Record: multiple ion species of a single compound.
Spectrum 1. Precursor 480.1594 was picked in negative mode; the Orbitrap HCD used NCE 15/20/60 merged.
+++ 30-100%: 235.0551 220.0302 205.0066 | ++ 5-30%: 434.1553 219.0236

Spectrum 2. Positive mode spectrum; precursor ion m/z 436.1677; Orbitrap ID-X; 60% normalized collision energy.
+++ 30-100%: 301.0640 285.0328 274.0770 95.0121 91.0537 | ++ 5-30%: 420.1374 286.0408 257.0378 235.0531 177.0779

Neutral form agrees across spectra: 435.1612 from 480.1594 as [M+HCOO]-, 435.1604 from 436.1677 as [M+H]+.
1. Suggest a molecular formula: C24H25N3O3S
2. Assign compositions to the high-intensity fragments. from the [M+H]+ precursor, 420.1374 C23H22N3O3S+, 301.0640 C15H13N2O3S+, 285.0328 C14H9N2O3S+, 274.0770 C14H14N2O2S+, 91.0537 C7H7+
3. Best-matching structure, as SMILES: CCN(Cc1ccccc1)C(=O)Cc1csc2nc(-c3ccc(OC)c(OC)c3)cn12
